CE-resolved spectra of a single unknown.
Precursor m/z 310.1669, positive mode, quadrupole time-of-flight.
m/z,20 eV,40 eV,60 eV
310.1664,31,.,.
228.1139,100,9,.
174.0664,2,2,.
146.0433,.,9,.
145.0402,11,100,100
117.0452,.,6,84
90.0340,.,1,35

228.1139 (C13H14N3O+) is most intense at low collision energy but is overtaken by 145.0402 (C8H5N2O+) at high collision energy.
Question: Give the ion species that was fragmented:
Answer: [M+H]+
Question: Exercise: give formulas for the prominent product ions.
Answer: 228.1139 C13H14N3O+; 145.0402 C8H5N2O+; 117.0452 C7H5N2+; 90.0340 C6H4N+
Question: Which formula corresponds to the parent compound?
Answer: C17H19N5O
Question: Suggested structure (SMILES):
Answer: Cc1nccn1C1CCCN(C(=O)c2cn3ccccc3n2)C1
